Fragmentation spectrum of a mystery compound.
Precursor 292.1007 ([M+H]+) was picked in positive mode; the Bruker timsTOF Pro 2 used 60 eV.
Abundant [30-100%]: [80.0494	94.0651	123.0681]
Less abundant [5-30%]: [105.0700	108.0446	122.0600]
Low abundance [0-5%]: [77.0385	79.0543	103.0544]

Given [M+H]+, one obtains M = 292.1007 - 1.0073 = 291.0934 Da.
31 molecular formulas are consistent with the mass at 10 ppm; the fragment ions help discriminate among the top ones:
C8H17N7OS2 -0.6 ppm, 100%
C13H11F2N5O +0.9 ppm, 100%
C15H17NO3S +1.7 ppm, 100%
C10H12F3N5O2 -3.0 ppm, 100%
C12H15F2NO5 +5.5 ppm, 100%
Both C15H17NO3S and C8H17N7OS2 annotate the same product ions, yet the formula is C15H17NO3S (+1.7 ppm, RDBE 8).
The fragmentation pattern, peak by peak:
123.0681 C7H9NO+, loss of C8H9O2S
122.0600 C7H8NO+, loss of C8H10O2S
108.0446 C6H6NO+, loss of C9H12O2S
105.0700 C8H9+, loss of C7H9NO3S
94.0651 C6H8N+, loss of C9H10O3S
80.0494 C5H6N+, loss of C10H12O3S
77.0385 C6H5+, loss of C9H13NO3S; phenyl
Rough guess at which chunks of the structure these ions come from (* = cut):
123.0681 *Cc1ccn(C)c(=O)c1
122.0600 *Cc1ccn(C)c(=O)c1
108.0446 *c1ccn(C)c(=O)c1
105.0700 *Cc1cccc(C)c1
Assigned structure Cc1cccc(CS(=O)(=O)Cc2ccn(C)c(=O)c2)c1; molecular formula C15H17NO3S.
